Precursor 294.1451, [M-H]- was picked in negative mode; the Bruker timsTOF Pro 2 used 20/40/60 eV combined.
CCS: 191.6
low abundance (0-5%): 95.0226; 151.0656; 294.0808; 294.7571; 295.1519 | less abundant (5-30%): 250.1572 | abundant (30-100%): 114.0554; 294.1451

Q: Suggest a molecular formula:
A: C14H21N3O4
Q: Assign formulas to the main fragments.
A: 250.1572 C13H20N3O2-; 151.0656 C8H9NO2-; 114.0554 C5H8NO2-
Q: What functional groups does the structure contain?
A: carboxylic acid; amide; pyrrolidine
Q: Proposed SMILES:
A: CC(C)(C)c1noc(CCC(=O)N2CCC(C(=O)O)C2)n1
